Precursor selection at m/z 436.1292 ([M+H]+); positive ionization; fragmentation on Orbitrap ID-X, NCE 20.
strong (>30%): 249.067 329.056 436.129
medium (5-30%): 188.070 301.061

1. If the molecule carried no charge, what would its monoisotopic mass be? 435.1228
2. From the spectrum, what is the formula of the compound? C21H20F3N3O2S
3. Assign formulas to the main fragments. 329.056 C14H12F3N2O2S+; 301.061 C13H12F3N2OS+; 249.067 C10H12F3N2S+; 188.070 C11H10NO2+
4. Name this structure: 2-(3-ethyl-4-oxo-2-{[3-(trifluoromethyl)phenyl]imino}-1,3-thiazolidin-5-yl)-N-(3-methylphenyl)acetamide
5. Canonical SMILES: CCN1C(=O)C(CC(=O)Nc2cccc(C)c2)SC1=Nc1cccc(C(F)(F)F)c1
